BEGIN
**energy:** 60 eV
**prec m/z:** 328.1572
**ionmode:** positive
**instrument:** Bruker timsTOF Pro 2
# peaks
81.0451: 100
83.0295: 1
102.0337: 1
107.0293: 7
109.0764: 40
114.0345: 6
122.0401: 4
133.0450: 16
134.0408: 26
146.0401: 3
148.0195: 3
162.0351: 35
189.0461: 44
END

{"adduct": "[M+H]+", "precursor_ion": "C17H19FN5O+", "formula": "C17H18FN5O", "rdbe": "11", "smiles": "CCn1cc(CN(C)C(=O)c2c[nH]nc2-c2ccccc2F)cn1"}
